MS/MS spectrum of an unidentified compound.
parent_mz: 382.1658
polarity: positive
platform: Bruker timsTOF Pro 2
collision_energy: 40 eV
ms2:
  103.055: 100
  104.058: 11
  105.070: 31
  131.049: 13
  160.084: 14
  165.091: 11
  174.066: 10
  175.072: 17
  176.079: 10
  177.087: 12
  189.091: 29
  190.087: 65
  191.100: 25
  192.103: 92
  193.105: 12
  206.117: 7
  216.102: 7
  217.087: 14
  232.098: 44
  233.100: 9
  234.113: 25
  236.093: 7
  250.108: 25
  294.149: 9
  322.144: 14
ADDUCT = [M+H]+
FORMULA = C22H23NO5
SMILES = COc1cc2c(cc1OC)C(CC(=O)O)N(C(=O)C1Cc3ccccc31)CC2
NAME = 2-(2-{bicyclo[4.2.0]octa-1,3,5-triene-7-carbonyl}-6,7-dimethoxy-1,2,3,4-tetrahydroisoquinolin-1-yl)acetic acid
